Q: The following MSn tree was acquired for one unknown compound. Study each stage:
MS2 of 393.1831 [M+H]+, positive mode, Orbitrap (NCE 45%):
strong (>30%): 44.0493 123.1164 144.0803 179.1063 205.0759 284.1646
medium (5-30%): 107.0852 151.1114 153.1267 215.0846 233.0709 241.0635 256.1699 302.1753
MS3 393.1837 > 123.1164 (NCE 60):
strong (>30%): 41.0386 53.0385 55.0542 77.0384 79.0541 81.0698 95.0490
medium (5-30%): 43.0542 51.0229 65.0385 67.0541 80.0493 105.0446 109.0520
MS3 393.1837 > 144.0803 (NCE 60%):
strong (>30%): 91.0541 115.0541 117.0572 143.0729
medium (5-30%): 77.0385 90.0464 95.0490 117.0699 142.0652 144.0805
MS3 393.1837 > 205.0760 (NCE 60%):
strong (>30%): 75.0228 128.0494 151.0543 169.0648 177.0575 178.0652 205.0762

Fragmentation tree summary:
C20H29N2O4S+ -(C11H14N2O4S)-> C9H15+
C20H29N2O4S+ -(C10H19NO4S)-> C10H10N+
1. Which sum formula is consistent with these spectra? C20H28N2O4S
2. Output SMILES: Cc1ccc(S(=O)(=O)N(C)C)cc1NC(=O)C12CCC(C)(C(=O)C1)C2(C)C
